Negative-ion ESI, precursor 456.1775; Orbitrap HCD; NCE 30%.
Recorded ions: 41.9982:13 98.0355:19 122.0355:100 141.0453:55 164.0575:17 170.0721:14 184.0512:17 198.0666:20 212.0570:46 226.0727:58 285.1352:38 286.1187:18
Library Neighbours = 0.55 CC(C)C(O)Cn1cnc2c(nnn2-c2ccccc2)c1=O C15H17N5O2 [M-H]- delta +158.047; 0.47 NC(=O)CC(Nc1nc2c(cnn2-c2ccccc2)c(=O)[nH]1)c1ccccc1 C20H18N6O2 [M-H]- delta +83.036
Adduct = [M-H]-
Neutral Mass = 457.1862
Formula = C24H23N7O3
Diagnostic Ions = 41.9982 = cyanate
Smiles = O=C(Cn1cnc2c(nnn2-c2ccccc2)c1=O)NCc1ccccc1CN1CCCC1=O
